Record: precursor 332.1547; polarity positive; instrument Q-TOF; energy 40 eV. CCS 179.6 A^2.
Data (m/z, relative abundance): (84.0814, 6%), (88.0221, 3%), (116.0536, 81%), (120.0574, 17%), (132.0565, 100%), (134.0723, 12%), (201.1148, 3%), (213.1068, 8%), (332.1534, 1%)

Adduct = [M+H]+
Neutral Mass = 331.1467
Precursor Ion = C16H22N5OS+
Fragments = 213.1068 C10H17N2OS+, 134.0723 C7H8N3+, 132.0565 C7H6N3+, 116.0536 C5H10NS+, 84.0814 C5H10N+
Formula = C16H21N5OS
Rdbe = 9
Groups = amide; tertiary amine; thioether; pyrrolidine; imidazole; pyrimidine
Smiles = O=C(C1CCCN1Cc1cn2cccnc2n1)N1CCSCC1
